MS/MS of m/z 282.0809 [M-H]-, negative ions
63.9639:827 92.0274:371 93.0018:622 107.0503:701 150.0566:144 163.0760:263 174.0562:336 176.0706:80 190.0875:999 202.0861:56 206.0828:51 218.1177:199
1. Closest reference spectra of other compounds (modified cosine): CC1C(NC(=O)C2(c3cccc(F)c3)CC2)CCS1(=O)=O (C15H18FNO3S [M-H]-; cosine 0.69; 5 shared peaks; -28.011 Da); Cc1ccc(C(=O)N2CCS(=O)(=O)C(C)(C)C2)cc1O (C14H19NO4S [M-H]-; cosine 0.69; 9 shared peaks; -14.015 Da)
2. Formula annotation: C13H17NO4S
3. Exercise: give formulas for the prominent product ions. 218.1177 C13H16NO2-, 190.0875 C11H12NO2-, 174.0562 C10H8NO2-, 163.0760 C10H11O2-, 107.0503 C7H7O-, 93.0018 C2H5O2S-, 92.0274 C6H4O-, 63.9639 O2S-
4. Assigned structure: COc1cccc(C(=O)NC2CCS(=O)(=O)C2C)c1
5. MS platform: Bruker timsTOF Pro 2
6. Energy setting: 40 eV
7. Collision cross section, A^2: 166.4
